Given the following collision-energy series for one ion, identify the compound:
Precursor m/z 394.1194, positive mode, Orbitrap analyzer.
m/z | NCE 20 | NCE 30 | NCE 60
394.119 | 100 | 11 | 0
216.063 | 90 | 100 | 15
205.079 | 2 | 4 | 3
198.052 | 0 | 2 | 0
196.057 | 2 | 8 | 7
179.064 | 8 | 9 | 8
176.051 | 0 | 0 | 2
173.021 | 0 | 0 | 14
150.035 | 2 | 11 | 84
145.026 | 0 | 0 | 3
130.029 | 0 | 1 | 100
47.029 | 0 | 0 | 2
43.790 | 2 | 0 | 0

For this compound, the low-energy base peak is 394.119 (C19H19F3N3OS+) and the high-energy base peak is 130.029 (C8H4NO+).
{"adduct": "[M+H]+", "formula": "C19H18F3N3OS", "smiles": "Cc1nn(CCNC(=O)c2ccccc2C(F)(F)F)c(C)c1-c1cccs1"}
